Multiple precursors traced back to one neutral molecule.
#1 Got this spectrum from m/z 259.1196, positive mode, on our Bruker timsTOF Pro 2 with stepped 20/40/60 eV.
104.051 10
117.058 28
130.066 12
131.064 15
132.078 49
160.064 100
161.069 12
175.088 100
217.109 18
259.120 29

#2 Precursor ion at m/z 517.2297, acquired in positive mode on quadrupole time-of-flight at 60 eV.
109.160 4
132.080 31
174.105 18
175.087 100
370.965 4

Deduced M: 258.1123 from 259.1196 as [M+H]+; 258.1112 from 517.2297 as [2M+H]+.
- Molecular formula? C13H14N4O2
- Which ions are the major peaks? from the [M+H]+ precursor, 217.109 C11H13N4O+, 175.088 C10H11N2O+, 160.064 C9H8N2O+, 130.066 C9H8N+, 117.058 C8H7N+
- Identity: 5-{[(5-methyl-1,2,4-oxadiazol-3-yl)methyl]amino}-1,2,3,4-tetrahydroisoquinolin-1-one
- Propose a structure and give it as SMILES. Cc1nc(CNc2cccc3c2CCNC3=O)no1
